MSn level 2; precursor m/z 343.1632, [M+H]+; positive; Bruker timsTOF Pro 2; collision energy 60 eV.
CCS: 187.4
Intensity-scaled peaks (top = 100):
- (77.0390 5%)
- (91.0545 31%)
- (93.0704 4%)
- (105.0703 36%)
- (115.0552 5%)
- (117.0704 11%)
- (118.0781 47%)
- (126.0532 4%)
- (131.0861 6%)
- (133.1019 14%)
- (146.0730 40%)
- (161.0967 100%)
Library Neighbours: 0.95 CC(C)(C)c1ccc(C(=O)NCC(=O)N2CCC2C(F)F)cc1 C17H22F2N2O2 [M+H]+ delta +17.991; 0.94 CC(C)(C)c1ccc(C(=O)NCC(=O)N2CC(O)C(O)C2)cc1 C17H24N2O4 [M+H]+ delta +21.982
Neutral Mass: 342.1555
Formula: C17H21F3N2O2
Diagnostic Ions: 77.0390 = phenyl
Groups: amide, benzene ring, trifluoromethyl
Smiles: CC(C)(C)c1ccc(C(=O)NCC(=O)N2CC(C(F)(F)F)C2)cc1
Name: 4-tert-butyl-N-{2-oxo-2-[3-(trifluoromethyl)azetidin-1-yl]ethyl}benzamide
